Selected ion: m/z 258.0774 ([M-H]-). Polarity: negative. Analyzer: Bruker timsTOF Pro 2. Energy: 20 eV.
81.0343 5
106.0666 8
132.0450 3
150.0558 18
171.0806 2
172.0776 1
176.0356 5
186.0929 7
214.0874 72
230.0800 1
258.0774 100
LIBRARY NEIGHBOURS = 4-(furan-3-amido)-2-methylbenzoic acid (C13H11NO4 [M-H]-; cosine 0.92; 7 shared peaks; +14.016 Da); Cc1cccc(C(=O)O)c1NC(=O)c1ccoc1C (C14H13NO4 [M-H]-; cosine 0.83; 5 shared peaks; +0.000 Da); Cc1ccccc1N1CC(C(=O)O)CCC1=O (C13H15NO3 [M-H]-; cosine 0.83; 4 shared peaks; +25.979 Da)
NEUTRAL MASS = 259.0845
FORMULA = C14H13NO4
PRECURSOR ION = C14H12NO4-
FRAGMENTS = 214.0874 C13H12NO2-; 186.0929 C12H12NO-; 176.0356 C9H6NO3-; 150.0558 C8H8NO2-; 106.0666 C7H8N-; 81.0343 C5H5O-
SMILES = c1(NC(=O)c2ccoc2C)ccc(C(=O)O)c(C)c1
